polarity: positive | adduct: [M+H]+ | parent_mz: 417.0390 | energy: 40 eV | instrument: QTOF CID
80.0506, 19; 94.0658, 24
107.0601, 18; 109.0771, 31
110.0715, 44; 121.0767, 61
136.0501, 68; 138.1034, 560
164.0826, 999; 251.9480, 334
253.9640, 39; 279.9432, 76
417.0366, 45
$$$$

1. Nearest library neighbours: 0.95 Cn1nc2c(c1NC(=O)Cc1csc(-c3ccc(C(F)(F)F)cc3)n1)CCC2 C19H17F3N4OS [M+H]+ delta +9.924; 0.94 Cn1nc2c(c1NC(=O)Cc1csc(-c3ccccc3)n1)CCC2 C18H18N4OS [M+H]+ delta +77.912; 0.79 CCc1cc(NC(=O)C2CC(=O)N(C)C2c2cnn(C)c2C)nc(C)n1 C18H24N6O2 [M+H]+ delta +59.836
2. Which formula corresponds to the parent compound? C18H17BrN4OS
3. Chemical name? 2-[2-(3-bromophenyl)-1,3-thiazol-4-yl]-N-{2-methyl-2H,4H,5H,6H-cyclopenta[c]pyrazol-3-yl}acetamide
4. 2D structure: Cn1nc2c(c1NC(=O)Cc1csc(-c3cccc(Br)c3)n1)CCC2
